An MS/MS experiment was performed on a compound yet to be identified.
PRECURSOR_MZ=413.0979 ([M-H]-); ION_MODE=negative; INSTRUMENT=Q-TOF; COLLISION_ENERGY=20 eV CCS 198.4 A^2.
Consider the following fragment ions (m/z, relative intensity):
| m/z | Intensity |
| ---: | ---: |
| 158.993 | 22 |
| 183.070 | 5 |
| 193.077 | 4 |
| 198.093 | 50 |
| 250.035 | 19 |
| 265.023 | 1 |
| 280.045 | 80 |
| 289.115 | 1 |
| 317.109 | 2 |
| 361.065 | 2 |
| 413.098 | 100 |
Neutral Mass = 414.1050
Precursor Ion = C21H18FN2O4S-
Fragments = 280.045 C13H11FNO3S-, 250.035 C12H9FNO2S-, 158.993 C6H4FO2S-
Formula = C21H19FN2O4S
Rdbe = 13
Groups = amide, methoxy, aniline nitrogen, sulfonamide, benzene ring, aryl fluoride
Smiles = c1cccc(NC(=O)CN(c2ccccc2OC)S(=O)(=O)c2ccc(F)cc2)c1
Name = 2-[N-(2-methoxyphenyl)-4-fluorobenzenesulfonamido]-N-phenylacetamide
